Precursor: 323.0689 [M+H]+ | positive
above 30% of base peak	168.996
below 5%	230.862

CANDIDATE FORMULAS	C17H11ClN4O (-1.6 ppm), C14H14N2O5S (-2.2 ppm), C15H15O6P (+3.1 ppm), C15H10N6OS (-6.4 ppm); 91 CHNOPSFCl formulas within 10 ppm
FORMULA	C14H14N2O5S
GROUPS	ester; amide; imide; methoxy; thiophene
SMILES	COC(=O)c1ccc(C(=O)N(C2CC2)C2CC(=O)NC2=O)s1
INSTRUMENT	Bruker timsTOF Pro 2
COLLISION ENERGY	stepped 20/40/60 eV
CCS	247.1
